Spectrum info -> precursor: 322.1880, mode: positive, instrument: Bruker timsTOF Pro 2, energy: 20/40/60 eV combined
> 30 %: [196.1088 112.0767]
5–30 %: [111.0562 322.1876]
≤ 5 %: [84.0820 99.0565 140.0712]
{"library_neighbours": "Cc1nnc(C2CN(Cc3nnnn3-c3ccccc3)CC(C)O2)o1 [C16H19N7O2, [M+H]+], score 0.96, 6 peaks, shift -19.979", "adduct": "[M+H]+", "candidate_formulas": "C12H24FN5O4 (-1.6 ppm), C15H23N5O3 (+2.0 ppm), C14H28ClN3O3 (-3.7 ppm), C15H23F4N3 (-6.5 ppm), C12H27N5O3S (-8.5 ppm); 16 CHNOPSFCl formulas within 10 ppm", "formula": "C15H23N5O3", "precursor_ion": "C15H24N5O3+", "fragments": "196.1088 C9H14N3O2+; 112.0767 C6H10NO+; 111.0562 C5H7N2O+", "smiles": "Cc1nnc(C2CN(Cc3nc(C(C)(C)C)no3)CC(C)O2)o1"}
